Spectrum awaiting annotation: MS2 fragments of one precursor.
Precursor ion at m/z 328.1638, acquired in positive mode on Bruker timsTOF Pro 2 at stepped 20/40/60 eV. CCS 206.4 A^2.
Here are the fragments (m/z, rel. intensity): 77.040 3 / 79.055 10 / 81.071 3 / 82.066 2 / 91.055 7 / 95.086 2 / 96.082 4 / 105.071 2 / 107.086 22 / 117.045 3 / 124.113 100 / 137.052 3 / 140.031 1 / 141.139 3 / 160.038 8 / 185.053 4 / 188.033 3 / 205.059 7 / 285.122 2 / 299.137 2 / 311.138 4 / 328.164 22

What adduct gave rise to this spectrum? [M+H]+. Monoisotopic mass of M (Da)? 327.1558. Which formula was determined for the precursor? C16H21F3N3O+. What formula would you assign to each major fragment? 311.138 C16H18F3N2O+, 205.059 C8H8F3N2O+, 188.033 C8H5F3NO+, 185.053 C8H7F2N2O+, 160.038 C7H5F3N+, 141.139 C8H17N2+, 124.113 C8H14N+, 96.082 C6H10N+. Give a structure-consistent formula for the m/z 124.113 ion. C8H14N+. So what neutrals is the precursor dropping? H3N (ammonia) to 311.138. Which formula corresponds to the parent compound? C16H20F3N3O. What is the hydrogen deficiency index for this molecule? 7. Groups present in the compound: amide, primary amine, pyridine, trifluoromethyl. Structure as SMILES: NC1CC12CCC(NC(=O)Cc1cnccc1C(F)(F)F)CC2.
